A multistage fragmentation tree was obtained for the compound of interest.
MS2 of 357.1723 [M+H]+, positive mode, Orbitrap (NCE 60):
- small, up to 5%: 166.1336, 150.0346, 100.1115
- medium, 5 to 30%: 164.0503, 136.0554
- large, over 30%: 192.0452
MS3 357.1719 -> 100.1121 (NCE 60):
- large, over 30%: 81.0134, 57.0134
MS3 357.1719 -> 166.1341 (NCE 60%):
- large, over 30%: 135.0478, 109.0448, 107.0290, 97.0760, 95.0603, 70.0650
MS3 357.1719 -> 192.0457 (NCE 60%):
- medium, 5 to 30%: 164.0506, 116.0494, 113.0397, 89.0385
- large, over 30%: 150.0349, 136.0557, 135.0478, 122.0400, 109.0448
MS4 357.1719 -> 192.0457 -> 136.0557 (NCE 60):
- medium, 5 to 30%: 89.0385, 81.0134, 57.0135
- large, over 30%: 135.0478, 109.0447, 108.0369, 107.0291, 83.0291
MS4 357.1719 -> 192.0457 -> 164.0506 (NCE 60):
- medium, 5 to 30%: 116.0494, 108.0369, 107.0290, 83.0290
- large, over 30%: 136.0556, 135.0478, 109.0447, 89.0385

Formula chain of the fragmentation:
C19H22FN4O2+ -(C10H6FNO2)-> C9H16N3+
C19H22FN4O2+ -(C9H15N3)-> C10H7FNO2+ -(C2O2)-> C8H7FN+
C19H22FN4O2+ -(C9H15N3)-> C10H7FNO2+ -(CO)-> C9H7FNO+
Q: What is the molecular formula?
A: C19H21FN4O2
Q: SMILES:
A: Cn1nccc1C1CCCN(C(=O)c2cc3c(cc2F)NC(=O)CC3)C1
